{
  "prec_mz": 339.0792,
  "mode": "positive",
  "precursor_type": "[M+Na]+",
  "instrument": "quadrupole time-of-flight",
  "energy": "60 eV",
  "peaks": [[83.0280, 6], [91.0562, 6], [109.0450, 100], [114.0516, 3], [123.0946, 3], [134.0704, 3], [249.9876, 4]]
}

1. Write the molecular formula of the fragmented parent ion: C13H17FN2NaO4S+
2. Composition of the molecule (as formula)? C13H17FN2O4S
3. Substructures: amide, methoxy, sulfonamide, benzene ring, pyrrolidine, aryl fluoride
4. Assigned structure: COC1CC(C(N)=O)N(S(=O)(=O)Cc2ccc(F)cc2)C1
